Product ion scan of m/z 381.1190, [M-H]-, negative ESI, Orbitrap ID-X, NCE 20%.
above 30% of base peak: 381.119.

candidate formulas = C20H19FN4OS (-0.2 ppm), C16H24F2O6S (+0.3 ppm), C19H21ClF2N2O2 (+0.8 ppm), C13H23ClN4O7 (+2.0 ppm), C13H25F3O7S (-2.7 ppm); 68 CHNOPSFCl formulas within 5 ppm
formula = C20H19FN4OS
